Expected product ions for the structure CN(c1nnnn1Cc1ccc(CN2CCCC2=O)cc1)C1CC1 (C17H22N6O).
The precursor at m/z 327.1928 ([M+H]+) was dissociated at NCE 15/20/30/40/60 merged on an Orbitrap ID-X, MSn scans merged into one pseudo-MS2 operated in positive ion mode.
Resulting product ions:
Strong (>30%): 188.107
Medium (5-30%): 69.033, 91.054, 103.054, 105.070, 120.081, 132.081, 160.112, 327.192
Weak (<5%): 68.049, 95.049, 104.062, 117.057, 117.070, 119.049, 145.101, 259.181
